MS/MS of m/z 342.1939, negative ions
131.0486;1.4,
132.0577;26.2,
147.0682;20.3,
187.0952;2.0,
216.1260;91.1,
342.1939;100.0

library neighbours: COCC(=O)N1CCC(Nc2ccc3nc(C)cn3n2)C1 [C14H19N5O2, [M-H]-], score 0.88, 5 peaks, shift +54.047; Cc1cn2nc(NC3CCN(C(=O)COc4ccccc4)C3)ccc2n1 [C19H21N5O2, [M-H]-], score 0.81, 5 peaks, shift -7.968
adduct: [M-H]-
formula: C18H25N5O2
smiles: Cc1cn2nc(NC3CCN(C(=O)CC4CCCCO4)C3)ccc2n1
instrument: Bruker timsTOF Pro 2
collision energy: stepped 20/40/60 eV
ccs: 186.0
